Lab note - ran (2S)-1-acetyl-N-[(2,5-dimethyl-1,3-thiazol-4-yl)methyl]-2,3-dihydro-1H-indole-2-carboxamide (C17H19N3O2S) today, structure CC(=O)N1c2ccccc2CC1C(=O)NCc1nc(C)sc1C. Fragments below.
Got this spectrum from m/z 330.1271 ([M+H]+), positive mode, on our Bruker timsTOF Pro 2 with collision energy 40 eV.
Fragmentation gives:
85.0116 : 13, 91.0550 : 2 C7H7+, 118.0658 : 100 C8H8N+, 126.0378 : 25 C6H8NS+
